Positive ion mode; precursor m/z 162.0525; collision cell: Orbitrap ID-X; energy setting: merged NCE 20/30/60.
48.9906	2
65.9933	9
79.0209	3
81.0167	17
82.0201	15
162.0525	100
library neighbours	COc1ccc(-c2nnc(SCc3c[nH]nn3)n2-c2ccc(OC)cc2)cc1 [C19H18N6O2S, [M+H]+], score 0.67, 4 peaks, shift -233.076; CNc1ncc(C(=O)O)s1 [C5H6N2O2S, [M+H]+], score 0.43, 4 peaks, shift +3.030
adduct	[M+Na]+
neutral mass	139.0633
formula	C7H9NO2
class	Pyrrolizidinones
smiles	O=C1CCC2CCC(=O)N12
name	Rolziracetam
